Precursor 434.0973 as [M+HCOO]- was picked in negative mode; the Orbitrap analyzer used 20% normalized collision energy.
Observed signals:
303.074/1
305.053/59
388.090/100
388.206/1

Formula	C19H14F3N3O3
Fragments	388.090 C19H13F3N3O3-
Neutral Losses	CH2O2 (formic acid from the adduct) to 388.090
Smiles	Cc1cc(C(=O)Nc2cccc(C(=O)Nc3cccc(C(F)(F)F)c3)c2)on1
